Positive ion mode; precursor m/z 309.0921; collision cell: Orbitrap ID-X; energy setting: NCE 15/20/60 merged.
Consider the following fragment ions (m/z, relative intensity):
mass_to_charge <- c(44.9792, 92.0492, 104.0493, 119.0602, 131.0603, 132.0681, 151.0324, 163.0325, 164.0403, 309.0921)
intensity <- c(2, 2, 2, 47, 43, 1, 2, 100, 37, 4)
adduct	[M+H]+
formula	C15H12N6S
smiles	c1ccc(-n2nnnc2SCc2nc3ccccc3[nH]2)cc1
